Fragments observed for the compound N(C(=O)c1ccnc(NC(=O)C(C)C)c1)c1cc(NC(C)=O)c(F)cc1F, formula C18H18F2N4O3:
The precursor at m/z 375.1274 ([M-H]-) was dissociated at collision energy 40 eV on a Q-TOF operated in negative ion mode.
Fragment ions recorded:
              m/z RelativeIntensity               Ion
          265.074              1000
          285.080               527
          335.116               287       C18H15N4O3-
          238.063               214
          243.069               141        C12H8FN4O-
          355.122               137      C18H16FN4O3-
          313.112               117
          223.053                69
          193.042                37        C9H6FN2O2-
          172.028                36         C9H4N2O2-
          222.064                32
          188.082                29        C10H10N3O-
          118.040                24           C6H4N3-
          237.055                20
Ion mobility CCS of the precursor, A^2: 193.8
